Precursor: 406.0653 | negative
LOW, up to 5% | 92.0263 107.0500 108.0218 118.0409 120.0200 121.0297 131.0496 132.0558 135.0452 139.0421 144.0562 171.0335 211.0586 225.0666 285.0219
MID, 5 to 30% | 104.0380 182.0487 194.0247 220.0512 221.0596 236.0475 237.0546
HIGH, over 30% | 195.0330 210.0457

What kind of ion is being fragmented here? [M-H]-
Candidate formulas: C16H17N5O4S2 (+0.9 ppm), C11H17F4N5O3S2 (+4.1 ppm), C10H19ClF5N3O4S (+5.1 ppm), C13H19Cl2N7O2S (+6.8 ppm); 214 CHNOPSFCl formulas within 10 ppm
Neutral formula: C16H17N5O4S2
Formula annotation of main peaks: 121.0297 C7H5O2-
Candidate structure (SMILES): COc1ccc(OC)c(S(=O)(=O)Nc2cccc(-n3nnnc3SC)c2)c1
Which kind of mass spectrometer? Bruker timsTOF Pro 2
Energy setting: 60 eV
Collision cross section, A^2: 187.2
